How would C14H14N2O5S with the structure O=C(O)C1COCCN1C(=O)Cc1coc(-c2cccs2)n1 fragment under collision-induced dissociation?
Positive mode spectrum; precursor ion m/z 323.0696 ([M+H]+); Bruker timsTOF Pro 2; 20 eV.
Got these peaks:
86.0606	16	C4H8NO+
132.0662	19	C5H10NO3+
164.0171	20	C8H6NOS+
192.0120	22	C9H6NO2S+
210.0226	24
277.0648	100	C13H13N2O3S+
323.0703	84	C14H15N2O5S+
CCS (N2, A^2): 170.3
